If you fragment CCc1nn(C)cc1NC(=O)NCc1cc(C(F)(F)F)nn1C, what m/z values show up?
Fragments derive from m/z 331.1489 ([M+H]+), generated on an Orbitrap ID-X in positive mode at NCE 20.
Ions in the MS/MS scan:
113.071 [8%]; 145.057 [2%]; 152.082 [100%]; 163.048 [2%]; 174.091 [3%]; 331.149 [60%]
